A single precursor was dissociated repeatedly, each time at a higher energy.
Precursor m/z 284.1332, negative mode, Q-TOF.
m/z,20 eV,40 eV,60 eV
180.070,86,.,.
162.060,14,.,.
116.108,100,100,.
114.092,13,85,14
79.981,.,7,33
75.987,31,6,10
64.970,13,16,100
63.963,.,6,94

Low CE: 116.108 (C6H14NO-) most intense. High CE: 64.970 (HO2S-) most intense.
1. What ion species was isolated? [M-H]-
2. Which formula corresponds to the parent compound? C14H23NO3S
3. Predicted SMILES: CC(C)(C)C(O)CNS(=O)(=O)CCc1ccccc1
